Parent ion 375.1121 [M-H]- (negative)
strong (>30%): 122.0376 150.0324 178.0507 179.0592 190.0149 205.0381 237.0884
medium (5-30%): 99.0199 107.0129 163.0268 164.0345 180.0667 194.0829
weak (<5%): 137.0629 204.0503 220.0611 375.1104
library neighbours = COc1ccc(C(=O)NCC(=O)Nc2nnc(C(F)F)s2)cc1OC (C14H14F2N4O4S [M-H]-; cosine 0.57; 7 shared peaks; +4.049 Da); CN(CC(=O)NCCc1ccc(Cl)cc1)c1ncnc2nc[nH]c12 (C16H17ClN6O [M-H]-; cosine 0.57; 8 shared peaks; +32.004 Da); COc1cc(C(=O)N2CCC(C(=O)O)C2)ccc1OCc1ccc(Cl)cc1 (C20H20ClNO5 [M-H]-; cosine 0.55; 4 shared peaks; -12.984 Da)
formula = C19H21ClN2O4
smiles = COc1ccc(C(=O)NCC(=O)NCc2cc(Cl)ccc2C)cc1OC
instrument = Bruker timsTOF Pro 2
collision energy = 40 eV
ccs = 192.8
